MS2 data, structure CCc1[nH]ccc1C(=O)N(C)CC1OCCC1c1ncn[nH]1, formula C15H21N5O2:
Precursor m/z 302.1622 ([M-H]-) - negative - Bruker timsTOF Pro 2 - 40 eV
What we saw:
mz = np.array([94.042,107.049,108.057,120.057,121.064,151.098,163.099,181.109])
abundance = np.array([6,4,14,4,3,6,7,100])
annotation = ["C4H4N3-","C7H7O-","C5H6N3-","C6H6N3-","","C7H11N4-","C8H11N4-","C8H13N4O-"]
CCS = 168.1
